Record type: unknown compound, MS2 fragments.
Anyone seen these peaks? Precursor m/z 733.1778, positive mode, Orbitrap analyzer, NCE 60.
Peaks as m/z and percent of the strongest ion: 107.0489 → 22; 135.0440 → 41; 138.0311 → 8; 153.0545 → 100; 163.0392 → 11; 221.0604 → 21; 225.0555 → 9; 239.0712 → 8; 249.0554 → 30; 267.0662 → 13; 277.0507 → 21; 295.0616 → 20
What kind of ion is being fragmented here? [M+H]+
Based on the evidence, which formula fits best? C37H32O16
Write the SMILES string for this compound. COC(=O)C(Cc1ccc(O)c(O)c1)OC(=O)C=Cc1ccc(O)c2c1C(C(=O)OC(Cc1ccc(O)c(O)c1)C(=O)O)C(c1ccc(O)c(O)c1)O2
Compound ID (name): 9'-Methyl lithospermate B
